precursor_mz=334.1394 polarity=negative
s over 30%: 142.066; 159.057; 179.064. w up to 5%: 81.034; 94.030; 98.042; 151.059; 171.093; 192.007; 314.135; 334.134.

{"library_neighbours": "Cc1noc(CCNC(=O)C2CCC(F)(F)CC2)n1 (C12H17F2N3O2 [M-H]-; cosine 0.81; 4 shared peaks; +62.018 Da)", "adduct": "[M-H]-", "formula": "C17H19F2N3O2", "fragments": "179.064 C6H9F2N2O2-; 159.057 C6H8FN2O2-; 142.066 C10H8N-", "rdbe": "9", "groups": "alcohol, urea, benzene ring, pyridine, pyrrolidine", "smiles": "N(CCc1ccc2ccccc2n1)C(=O)N1CC(F)(F)CC1CO", "instrument": "Bruker timsTOF Pro 2", "collision_energy": "20/40/60 eV combined", "ccs": "188.3"}
